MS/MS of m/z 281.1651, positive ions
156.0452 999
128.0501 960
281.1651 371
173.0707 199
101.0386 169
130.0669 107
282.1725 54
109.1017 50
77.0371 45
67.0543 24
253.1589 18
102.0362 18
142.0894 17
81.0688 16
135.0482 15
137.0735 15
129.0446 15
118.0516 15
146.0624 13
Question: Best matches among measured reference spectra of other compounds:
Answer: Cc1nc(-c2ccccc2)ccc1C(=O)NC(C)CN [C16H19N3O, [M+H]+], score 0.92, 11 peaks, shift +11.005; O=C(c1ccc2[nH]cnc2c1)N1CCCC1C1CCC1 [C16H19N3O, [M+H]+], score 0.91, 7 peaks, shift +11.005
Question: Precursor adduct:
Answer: [M+H-H2O]+
Question: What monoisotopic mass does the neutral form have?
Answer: 298.1681
Question: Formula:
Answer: C18H22N2O2
Question: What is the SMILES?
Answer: O=C(NCC1(O)CCCCCC1)c1cccc2ncccc12
Question: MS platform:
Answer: Bruker timsTOF Pro 2
Question: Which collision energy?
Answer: stepped 20/40/60 eV
Question: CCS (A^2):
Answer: 167.8
